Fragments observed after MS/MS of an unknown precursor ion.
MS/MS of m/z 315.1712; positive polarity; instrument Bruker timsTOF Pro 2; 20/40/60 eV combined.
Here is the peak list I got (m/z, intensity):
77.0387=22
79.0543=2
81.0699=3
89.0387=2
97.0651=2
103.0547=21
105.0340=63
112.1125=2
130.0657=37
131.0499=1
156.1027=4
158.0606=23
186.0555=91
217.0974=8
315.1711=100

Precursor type [M+H]+; M(neutral) = 315.1712 - 1.0073 = 314.1639 Da.
We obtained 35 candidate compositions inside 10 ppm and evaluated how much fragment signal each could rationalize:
C18H22N2O3 +2.8 ppm, 97%
C8H20F2N8O3 +4.1 ppm, 60%
C12H23N6O2P +6.1 ppm, 59%
Fragment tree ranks C18H22N2O3 first (+2.8 ppm, RDBE 9).
Here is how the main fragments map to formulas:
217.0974 C12H13N2O2+, loss of C6H10O
186.0555 C11H8NO2+, loss of C7H15NO
158.0606 C10H8NO+, loss of C8H15NO2
156.1027 C8H14NO2+, loss of C10H9NO
130.0657 C9H8N+, loss of C9H15NO3
77.0387 C6H5+, loss of C12H18N2O3; phenyl
Conclusion: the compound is Cc1nc(C(=O)N(C)CC2CCCCO2)c(-c2ccccc2)o1, formula C18H22N2O3.
